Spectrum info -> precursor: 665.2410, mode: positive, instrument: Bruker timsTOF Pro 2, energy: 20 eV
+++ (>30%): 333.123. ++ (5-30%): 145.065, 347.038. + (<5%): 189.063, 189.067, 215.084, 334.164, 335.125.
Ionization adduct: [2M+H]+
Mass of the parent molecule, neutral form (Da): 332.1161
Formula: C20H16N2O3
Main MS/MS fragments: 333.123 C20H17N2O3+; 145.065 C10H9O+
Deduced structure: CC(NC(=O)c1c[nH]c(=O)c2ccccc12)c1cc2ccccc2o1
